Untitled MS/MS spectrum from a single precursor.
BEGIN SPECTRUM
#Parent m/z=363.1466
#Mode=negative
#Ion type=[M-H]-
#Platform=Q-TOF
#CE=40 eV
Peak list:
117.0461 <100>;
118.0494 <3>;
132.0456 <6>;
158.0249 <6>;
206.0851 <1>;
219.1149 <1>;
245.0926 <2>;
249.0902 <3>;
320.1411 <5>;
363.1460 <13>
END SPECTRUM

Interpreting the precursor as [M-H]- gives M = 363.1466 + 1.0073, i.e. 364.1539 Da.
Candidate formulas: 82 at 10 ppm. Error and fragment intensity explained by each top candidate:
C20H20N4O3 +0.9 ppm, 100%
C13H20N10OS -1.0 ppm, 97%
C17H21FN4O4 -2.2 ppm, 97%
With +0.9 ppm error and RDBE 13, C20H20N4O3 fits the fragments better than the alternatives.
Fragments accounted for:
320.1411 C19H18N3O2-, loss of isocyanic acid (CHNO)
158.0249 C9H4NO2-, loss of C11H15N3O
132.0456 C8H6NO-, loss of C12H13N3O2
117.0461 C7H5N2-, loss of C13H14N2O3
Confirmed: O=C(Nc1ccc(CC(=O)N2CCOCC2)cc1)c1n[nH]c2ccccc12 (C20H20N4O3).
